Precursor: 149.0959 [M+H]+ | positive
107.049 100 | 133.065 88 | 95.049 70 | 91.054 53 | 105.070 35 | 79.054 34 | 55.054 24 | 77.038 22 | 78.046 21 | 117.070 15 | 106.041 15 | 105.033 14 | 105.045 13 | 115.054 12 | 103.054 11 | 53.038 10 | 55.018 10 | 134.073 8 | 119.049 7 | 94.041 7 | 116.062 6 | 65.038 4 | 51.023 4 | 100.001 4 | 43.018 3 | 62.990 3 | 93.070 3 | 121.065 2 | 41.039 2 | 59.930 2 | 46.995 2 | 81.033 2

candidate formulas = C10H12O (-1.3 ppm)
formula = C10H12O
fragments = 133.065 C9H9O+, 107.049 C7H7O+, 91.054 C7H7+
smiles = CC(C)c1cccc(=O)cc1
name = Nezukone
instrument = Orbitrap ID-X
collision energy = NCE 60%
